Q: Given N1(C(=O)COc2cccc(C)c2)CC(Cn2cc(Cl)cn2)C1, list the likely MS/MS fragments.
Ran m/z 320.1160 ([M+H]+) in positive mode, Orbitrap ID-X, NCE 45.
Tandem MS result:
m/z 173.096: 7; m/z 173.048: 14; m/z 170.048: 5; m/z 155.037: 11; m/z 153.021: 6; m/z 141.021: 100; m/z 121.065: 18; m/z 115.006: 6; m/z 111.068: 16; m/z 98.060: 5; m/z 70.065: 4; m/z 56.049: 14
